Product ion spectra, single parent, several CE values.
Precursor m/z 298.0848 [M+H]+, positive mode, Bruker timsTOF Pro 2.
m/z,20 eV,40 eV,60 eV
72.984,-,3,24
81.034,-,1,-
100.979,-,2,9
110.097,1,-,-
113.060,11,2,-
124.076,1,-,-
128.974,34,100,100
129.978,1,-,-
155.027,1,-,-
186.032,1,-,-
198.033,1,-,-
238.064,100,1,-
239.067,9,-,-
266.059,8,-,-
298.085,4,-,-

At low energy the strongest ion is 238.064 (C12H13ClNO2+), but at high energy 128.974 (C5H2ClO2+) outgrows it.
Formula: C14H16ClNO4
Smiles: COC(=O)C1(N(C(=O)c2ccc(Cl)o2)C2CC2)CCC1
